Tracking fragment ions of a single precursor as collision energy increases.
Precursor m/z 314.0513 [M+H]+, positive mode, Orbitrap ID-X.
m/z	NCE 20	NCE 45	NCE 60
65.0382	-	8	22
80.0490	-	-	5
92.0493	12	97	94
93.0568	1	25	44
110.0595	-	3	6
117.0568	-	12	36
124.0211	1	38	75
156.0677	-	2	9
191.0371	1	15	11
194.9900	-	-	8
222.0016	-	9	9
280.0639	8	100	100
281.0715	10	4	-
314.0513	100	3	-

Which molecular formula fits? C16H12ClN3S
SMILES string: Clc1ccc(-c2ccc(SCc3cccnc3)nn2)cc1
